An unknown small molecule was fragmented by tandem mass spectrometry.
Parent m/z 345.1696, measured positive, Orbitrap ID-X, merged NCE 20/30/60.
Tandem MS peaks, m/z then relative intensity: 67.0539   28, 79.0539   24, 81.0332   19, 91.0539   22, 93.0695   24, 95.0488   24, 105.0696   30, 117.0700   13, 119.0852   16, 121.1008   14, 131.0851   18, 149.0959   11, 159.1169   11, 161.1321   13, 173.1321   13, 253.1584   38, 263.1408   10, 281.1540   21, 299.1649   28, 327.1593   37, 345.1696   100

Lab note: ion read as [M+H-H2O]+, so M = 345.1696 + 17.0033 = 362.1729 Da.
My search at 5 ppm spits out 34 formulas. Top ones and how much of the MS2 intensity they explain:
C20H26O6 -0.1 ppm, 97%
C13H26N6O4S -2.0 ppm, 100%
C17H27FO7 -3.3 ppm, 97%
C21H22N4O2 -3.8 ppm, 88%
Result: C20H26O6 (-0.1 ppm, RDBE 8). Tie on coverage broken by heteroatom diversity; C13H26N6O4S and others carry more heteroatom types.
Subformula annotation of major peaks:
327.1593 C20H23O4+, loss of water (H2O)
299.1649 C19H23O3+, loss of formic acid (or H2O + CO) (CH2O2)
253.1584 C18H21O+, loss of C2H4O4
105.0696 C8H9+, loss of C12H16O5
67.0539 C5H7+, loss of C15H18O5
Assign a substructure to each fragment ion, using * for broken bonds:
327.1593 *C1OCC23C(*)CC(C)C4(CC(c5ccoc5)OC4=O)C2CCCC13
What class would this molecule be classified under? Lipids and lipid-like molecules > Prenol lipids > Terpene lactones
Family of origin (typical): Lamiaceae
These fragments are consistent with Teukotschyn, C20H26O6 (CC1CC(O)C23COC(O)C2CCCC3C12CC(c1ccoc1)OC2=O).
